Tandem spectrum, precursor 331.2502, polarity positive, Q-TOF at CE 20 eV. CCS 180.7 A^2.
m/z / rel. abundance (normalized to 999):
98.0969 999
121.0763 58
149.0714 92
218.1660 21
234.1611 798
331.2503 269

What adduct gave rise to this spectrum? [M+H]+
Fragment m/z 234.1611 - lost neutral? C6H11N
Q: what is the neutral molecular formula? C19H30N4O
Top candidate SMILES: O=C(CN(Cc1ccccn1)C1CCCNCC1)NCC1CCC1
Compound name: 2-[(azepan-4-yl)[(pyridin-2-yl)methyl]amino]-N-(cyclobutylmethyl)acetamide
